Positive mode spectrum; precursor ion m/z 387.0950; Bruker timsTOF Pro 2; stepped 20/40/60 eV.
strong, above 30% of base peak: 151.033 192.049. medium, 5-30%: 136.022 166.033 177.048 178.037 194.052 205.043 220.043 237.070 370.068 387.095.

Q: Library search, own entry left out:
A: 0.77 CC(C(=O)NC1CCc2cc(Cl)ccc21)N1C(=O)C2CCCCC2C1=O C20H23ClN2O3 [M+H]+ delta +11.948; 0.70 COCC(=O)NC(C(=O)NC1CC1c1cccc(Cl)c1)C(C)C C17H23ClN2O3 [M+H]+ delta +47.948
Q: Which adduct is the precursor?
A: [M+H]+
Q: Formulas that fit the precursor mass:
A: C18H18N4O2S2 (+1.6 ppm), C15H22ClF2O5P (+4.1 ppm), C13H18F4N4OS2 (+4.9 ppm), C14H21ClF6OS (-7.4 ppm); 185 CHNOPSFCl formulas within 10 ppm
Q: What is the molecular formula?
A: C18H18N4O2S2
Q: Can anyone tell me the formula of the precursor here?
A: C18H19N4O2S2+
Q: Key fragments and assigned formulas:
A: 370.068 C18H16N3O2S2+; 192.049 C10H10NOS+; 151.033 C7H7N2S+
Q: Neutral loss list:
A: H3N (ammonia) to 370.068
Q: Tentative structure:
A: CC(Sc1nc2ccccc2[nH]1)C(=O)Nc1sc2c(c1C(N)=O)CCC2
